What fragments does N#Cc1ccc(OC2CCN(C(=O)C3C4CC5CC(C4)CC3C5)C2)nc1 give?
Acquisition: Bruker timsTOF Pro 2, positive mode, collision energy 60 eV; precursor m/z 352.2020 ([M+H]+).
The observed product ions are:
67.0548 11
77.0392 11
79.0547 21 C6H7+
81.0705 9 C6H9+
91.0547 11
93.0704 40 C7H9+
107.0859 25 C8H11+
135.1171 100 C10H15+
